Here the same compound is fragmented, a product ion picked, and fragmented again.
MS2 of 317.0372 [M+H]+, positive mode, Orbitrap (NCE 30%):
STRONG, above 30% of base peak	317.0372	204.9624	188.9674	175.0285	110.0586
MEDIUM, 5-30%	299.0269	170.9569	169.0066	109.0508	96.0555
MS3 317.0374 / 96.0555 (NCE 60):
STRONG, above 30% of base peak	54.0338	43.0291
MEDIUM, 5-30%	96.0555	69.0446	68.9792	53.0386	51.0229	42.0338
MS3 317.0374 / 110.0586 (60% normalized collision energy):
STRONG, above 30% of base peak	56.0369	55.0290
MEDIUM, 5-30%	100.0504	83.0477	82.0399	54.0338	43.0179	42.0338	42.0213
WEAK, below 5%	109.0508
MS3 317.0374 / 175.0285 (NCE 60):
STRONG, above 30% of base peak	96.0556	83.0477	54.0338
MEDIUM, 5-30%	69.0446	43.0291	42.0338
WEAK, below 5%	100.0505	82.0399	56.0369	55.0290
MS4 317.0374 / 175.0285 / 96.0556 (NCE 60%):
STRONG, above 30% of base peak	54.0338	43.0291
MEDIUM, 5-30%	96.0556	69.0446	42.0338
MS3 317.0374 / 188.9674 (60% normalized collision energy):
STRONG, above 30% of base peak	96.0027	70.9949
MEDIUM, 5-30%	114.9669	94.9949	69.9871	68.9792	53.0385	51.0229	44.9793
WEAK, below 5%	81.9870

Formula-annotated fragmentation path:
C10H13N4O4S2+, minus C6H7NO4S2 gives C4H6N3+
C10H13N4O4S2+, minus C6H7O4S2 gives C4H6N4+
C10H13N4O4S2+, minus C6H6O2S gives C4H7N4O2S+, minus HNO2S gives C4H6N3+
C10H13N4O4S2+, minus C4H8N4O gives C6H5O3S2+
Neutral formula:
C10H12N4O4S2
SMILES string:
Cc1cc(S(=O)(=O)NCCc2ncn[nH]2)sc1C(=O)O
